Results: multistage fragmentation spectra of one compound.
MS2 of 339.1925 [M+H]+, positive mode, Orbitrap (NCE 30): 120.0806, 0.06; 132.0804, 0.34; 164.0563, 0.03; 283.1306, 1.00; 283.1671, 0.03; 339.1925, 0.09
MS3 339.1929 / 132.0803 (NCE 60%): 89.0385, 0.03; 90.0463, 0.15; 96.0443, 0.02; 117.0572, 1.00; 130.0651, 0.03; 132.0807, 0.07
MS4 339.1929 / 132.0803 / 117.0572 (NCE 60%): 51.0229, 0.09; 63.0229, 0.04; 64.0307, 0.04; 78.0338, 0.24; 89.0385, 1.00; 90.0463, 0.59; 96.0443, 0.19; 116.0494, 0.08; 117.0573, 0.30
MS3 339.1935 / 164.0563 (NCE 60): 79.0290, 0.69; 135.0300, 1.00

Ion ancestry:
C18H23N6O+, minus C9H13N5O gives C9H10N+, minus CH3 gives C8H7N+
C18H23N6O+, minus C12H17N gives C6H6N5O+
Formula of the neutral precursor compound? C18H22N6O
SMILES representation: CC(C)(C)n1ncc2c(=O)[nH]c(N3CCC(c4ccccn4)C3)nc21
